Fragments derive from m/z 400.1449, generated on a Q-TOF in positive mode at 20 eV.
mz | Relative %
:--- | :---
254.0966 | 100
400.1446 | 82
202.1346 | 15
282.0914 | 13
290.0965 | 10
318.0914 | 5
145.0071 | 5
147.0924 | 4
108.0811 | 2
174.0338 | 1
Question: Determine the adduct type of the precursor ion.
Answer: [M+H]+
Question: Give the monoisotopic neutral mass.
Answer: 399.1365
Question: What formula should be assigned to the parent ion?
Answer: C19H22N5O3S+
Question: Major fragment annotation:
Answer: 318.0914 C15H16N3O3S+, 290.0965 C14H16N3O2S+, 147.0924 C9H11N2+, 145.0071 C4H5N2O2S+
Question: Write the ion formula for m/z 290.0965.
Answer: C14H16N3O2S+
Question: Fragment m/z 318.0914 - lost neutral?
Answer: C4H6N2
Question: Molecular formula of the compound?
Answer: C19H21N5O3S
Question: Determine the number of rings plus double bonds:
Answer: 12
Question: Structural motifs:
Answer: sulfonamide, benzene ring, pyrrolidine, pyrazole
Question: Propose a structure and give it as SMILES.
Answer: Cn1nccc1S(=O)(=O)N1CC2CCCC2(c2nc(-c3ccccc3)no2)C1
